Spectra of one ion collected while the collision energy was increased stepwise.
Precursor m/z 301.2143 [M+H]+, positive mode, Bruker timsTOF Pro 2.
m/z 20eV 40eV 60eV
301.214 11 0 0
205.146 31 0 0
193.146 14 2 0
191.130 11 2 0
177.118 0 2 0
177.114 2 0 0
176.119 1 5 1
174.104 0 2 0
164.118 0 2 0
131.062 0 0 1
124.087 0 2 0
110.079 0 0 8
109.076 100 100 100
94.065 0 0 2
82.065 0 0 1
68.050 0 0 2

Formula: C16H24N6
Smiles: Cc1c(CN2CCCC2c2ccc(N(C)C)nn2)cnn1C
